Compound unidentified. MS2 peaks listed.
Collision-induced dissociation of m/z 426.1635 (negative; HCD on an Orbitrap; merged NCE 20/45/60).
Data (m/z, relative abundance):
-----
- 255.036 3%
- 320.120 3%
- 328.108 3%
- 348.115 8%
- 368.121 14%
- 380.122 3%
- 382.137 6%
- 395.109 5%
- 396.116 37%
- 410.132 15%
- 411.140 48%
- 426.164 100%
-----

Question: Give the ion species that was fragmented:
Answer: [M-H]-
Question: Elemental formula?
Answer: C23H23F2N3O3
Question: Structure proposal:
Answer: n1c(C(=O)N2CCCCC2)cc(Nc2ccc(F)c(F)c2)c2cc(OC)c(OC)cc12
Question: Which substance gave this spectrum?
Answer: N-(3,4-DIFLUOROPHENYL)-6,7-DIMETHOXY-2-(PIPERIDINE-1-CARBONYL)QUINOLIN-4-AMINE
